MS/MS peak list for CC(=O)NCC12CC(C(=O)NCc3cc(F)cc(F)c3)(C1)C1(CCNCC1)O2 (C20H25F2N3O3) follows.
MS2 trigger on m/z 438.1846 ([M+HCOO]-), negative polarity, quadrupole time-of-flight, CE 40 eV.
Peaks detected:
- large, > 30 %: 181.135 [C10H17N2O-],205.135 [C12H17N2O-],223.145 [C12H19N2O2-],234.074 [C13H10F2NO-],279.131 [C15H17F2N2O-],304.103,319.127 [C17H17F2N2O2-],392.179 [C20H24F2N3O3-]
- medium, 5–30 %: 98.025 [C4H4NO2-],134.097 [C9H12N-],150.092 [C9H12NO-],163.124 [C10H15N2-],168.028 [C8H4F2NO-],196.021,275.077,350.169 [C18H22F2N3O2-]
CCS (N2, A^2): 204.6
